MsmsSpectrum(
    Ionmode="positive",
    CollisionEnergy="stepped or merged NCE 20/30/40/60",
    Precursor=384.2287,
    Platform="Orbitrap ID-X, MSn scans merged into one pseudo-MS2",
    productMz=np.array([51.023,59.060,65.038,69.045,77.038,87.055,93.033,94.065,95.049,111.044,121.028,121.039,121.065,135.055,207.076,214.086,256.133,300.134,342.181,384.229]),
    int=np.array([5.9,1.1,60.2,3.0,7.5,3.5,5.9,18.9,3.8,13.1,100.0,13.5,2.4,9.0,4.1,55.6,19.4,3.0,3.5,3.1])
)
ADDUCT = [M+H]+
CANDIDATE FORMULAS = C15H35ClN5O2P (-0.7 ppm), C13H31FN7O3P (+1.1 ppm), C22H29N3O3 (+1.4 ppm), C17H29F4N3O2 (+4.8 ppm), C17H38ClN3S2 (+4.8 ppm); 24 CHNOPSFCl formulas within 5 ppm
FORMULA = C22H29N3O3
PRECURSOR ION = C22H30N3O3+
FRAGMENTS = 256.133 C16H18NO2+; 207.076 C10H11N2O3+; 135.055 C7H7N2O+; 121.028 C7H5O2+; 94.065 C6H8N+; 93.033 C6H5O+; 77.038 C6H5+; 65.038 C5H5+
SMILES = CC(Oc1ccc(C(=O)Nc2c(C(C)C)cccc2C(C)C)cc1)C(=O)NN
